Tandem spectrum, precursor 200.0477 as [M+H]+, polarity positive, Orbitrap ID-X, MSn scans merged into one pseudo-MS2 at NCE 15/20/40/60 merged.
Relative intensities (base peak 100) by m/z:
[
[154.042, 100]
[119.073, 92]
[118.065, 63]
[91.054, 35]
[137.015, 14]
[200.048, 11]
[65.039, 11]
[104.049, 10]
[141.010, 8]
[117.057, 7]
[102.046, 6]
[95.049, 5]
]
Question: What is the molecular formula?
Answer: C9H10ClNO2
Question: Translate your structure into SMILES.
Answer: NC(Cc1ccc(Cl)cc1)C(=O)O
Question: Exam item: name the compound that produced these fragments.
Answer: Fenclonine
